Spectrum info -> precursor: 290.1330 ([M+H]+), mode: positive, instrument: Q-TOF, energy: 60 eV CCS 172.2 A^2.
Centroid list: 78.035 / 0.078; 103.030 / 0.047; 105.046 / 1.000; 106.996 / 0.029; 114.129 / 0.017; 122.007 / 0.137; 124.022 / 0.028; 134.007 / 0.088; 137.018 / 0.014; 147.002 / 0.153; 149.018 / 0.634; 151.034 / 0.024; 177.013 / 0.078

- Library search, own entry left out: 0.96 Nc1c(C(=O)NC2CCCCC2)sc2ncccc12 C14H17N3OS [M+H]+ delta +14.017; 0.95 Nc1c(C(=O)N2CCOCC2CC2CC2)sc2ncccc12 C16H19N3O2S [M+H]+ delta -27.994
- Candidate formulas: C15H19N3OS (+2.9 ppm), C9H22Cl2FN5 (+7.2 ppm), C8H16FN9S (+8.2 ppm), C7H18ClF2N7O (+9.6 ppm); 27 CHNOPSFCl formulas within 10 ppm
- Formula: C15H19N3OS
- Structure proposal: c1ccnc2sc(C(=O)N3CCC(CC)CC3)c(N)c12
- What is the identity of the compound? 2-(4-ethylpiperidine-1-carbonyl)thieno[2,3-b]pyridin-3-amine
